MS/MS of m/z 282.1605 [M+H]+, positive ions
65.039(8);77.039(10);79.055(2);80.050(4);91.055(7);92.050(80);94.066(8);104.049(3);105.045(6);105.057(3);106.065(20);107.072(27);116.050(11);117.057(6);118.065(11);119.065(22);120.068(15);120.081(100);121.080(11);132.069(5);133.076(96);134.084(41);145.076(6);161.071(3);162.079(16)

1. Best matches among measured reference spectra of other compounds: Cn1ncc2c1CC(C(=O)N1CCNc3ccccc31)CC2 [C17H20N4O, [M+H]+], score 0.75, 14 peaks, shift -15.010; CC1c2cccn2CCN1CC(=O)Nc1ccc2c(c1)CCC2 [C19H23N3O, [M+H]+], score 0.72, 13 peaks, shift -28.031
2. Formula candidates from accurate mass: C17H19N3O (+1.5 ppm), C7H17F2N9O (+2.9 ppm), C12H19F4N3 (+6.1 ppm), C10H24N3O4P (+9.9 ppm); 15 CHNOPSFCl formulas within 10 ppm
3. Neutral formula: C17H19N3O
4. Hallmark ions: 77.039 = phenyl
5. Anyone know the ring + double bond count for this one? 10
6. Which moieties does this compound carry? lactam; aniline nitrogen; benzene ring; pyridine
7. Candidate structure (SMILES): Cc1ccnc(C(C)Nc2ccc3c(c2)CCC(=O)N3)c1
8. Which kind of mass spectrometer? Bruker timsTOF Pro 2
9. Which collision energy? 60 eV
10. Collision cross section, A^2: 175.7
